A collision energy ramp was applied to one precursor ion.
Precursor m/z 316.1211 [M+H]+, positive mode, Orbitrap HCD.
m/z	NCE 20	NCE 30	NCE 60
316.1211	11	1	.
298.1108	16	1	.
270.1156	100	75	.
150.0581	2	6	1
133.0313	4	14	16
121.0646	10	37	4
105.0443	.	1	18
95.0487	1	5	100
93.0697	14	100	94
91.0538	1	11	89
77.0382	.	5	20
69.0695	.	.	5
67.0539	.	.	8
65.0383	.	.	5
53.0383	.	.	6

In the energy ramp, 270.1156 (C13H20NO3S+) starts as the base peak and 95.0487 (C6H7O+) ends as it.
{"fragments": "298.1108 C14H20NO4S+; 270.1156 C13H20NO3S+; 133.0313 C5H9O2S+; 121.0646 C8H9O+; 95.0487 C6H7O+; 93.0697 C7H9+; 91.0538 C7H7+; 77.0382 C6H5+", "formula": "C14H21NO5S", "smiles": "C1CCC12CC(C(=O)O)(C(=O)NCC1CCS(=O)(=O)C1)C2"}
